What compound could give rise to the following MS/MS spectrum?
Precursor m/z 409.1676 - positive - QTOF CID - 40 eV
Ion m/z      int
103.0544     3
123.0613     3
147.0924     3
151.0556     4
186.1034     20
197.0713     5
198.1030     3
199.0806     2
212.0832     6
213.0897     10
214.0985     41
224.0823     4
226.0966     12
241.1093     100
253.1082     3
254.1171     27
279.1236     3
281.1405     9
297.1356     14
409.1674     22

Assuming [M+H]+, what neutral mass results? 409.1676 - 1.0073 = 408.1603 Da.
10 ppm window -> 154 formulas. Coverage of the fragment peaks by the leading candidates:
C15H21FN10OS -0.3 ppm, 100%
C13H23F2N8O3P +1.1 ppm, 100%
C22H21FN4O3 +1.4 ppm, 100%
C19H22F2N4O4 -1.4 ppm, 99%
C19H26Cl2N6 +1.8 ppm, 98%
Tie-break: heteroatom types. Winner C22H21FN4O3 (+1.4 ppm, RDBE 14); runner-up C15H21FN10OS needs more element kinds.
Peak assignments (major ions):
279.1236 C16H15N4O+, loss of C6H7FO2
253.1082 C14H13N4O+, loss of C8H9FO2
224.0823 C13H10N3O+, loss of C9H12FNO2
151.0556 C9H8FO+, loss of C13H14N4O2
123.0613 C8H8F+, loss of C14H14N4O3
Structural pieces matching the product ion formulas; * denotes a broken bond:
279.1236 *CC(*)Cn1cnc2c(cnn2-c2cc(C)cc(C)c2)c1=O
253.1082 *Cn1cnc2c(cnn2-c2cc(C)cc(C)c2)c1=O
151.0556 *CC(*)COc1ccccc1F
Compound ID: 1-(3,5-dimethylphenyl)-5-[3-(2-fluorophenoxy)-2-hydroxypropyl]-1H,4H,5H-pyrazolo[3,4-d]pyrimidin-4-one; molecular formula C22H21FN4O3; SMILES Cc1cc(C)cc(-n2ncc3c(=O)n(CC(O)COc4ccccc4F)cnc32)c1
